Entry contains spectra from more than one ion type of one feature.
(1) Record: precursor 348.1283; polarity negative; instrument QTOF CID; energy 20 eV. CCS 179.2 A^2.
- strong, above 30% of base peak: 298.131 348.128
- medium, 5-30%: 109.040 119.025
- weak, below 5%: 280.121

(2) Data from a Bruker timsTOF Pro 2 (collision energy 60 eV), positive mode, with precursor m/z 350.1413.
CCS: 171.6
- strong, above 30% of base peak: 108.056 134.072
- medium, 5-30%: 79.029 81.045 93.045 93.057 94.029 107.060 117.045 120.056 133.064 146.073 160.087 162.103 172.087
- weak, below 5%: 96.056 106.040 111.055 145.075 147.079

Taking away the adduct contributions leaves 349.1356 from 348.1283 as [M-H]-; 349.1340 from 350.1413 as [M+H]+.
{"formula": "C16H17F2N5O2", "fragments": "from the [M-H]- precursor, 298.131 C15H16N5O2-; 119.025 C6H3N2O-; 109.040 C5H5N2O-", "smiles": "O=C(Nc1ncccc1OC(F)F)C1CCN(c2cnccn2)CC1"}
